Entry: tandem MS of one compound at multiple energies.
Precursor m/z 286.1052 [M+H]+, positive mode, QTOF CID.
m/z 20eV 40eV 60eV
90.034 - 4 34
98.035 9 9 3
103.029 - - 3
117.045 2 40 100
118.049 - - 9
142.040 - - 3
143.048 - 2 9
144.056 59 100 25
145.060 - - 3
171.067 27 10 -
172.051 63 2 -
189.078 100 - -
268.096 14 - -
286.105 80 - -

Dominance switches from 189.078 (C9H9N4O+) to 117.045 (C7H5N2+) across the collision energy range.
{"fragments": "268.096 C12H10N7O+, 189.078 C9H9N4O+, 172.051 C9H6N3O+, 171.067 C9H7N4+, 144.056 C8H6N3+, 117.045 C7H5N2+, 90.034 C6H4N+", "formula": "C12H11N7O2", "smiles": "O=C(NCc1n[nH]c(=O)[nH]1)c1cccc(-n2cccn2)n1"}
